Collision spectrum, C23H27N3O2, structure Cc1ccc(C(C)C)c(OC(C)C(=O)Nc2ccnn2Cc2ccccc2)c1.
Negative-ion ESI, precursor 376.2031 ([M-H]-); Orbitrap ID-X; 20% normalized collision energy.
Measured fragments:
strong (>30%): 149.096 376.201
medium (5-30%): 226.097 304.180
weak (<5%): 172.087 173.071
